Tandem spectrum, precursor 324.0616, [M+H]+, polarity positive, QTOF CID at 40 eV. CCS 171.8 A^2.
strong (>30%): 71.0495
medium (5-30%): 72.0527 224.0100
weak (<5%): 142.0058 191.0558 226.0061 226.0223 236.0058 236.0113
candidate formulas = C13H13ClF3NO3 (+2.2 ppm), C17H10FN3OS (+4.5 ppm), C8H14ClN7O3S (-7.5 ppm); 82 CHNOPSFCl formulas within 10 ppm
formula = C13H13ClF3NO3
precursor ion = C13H14ClF3NO3+
smiles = O=C(Nc1ccc(OCC(F)(F)F)c(Cl)c1)C1CCCO1
name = N-[3-chloro-4-(2,2,2-trifluoroethoxy)phenyl]oxolane-2-carboxamide
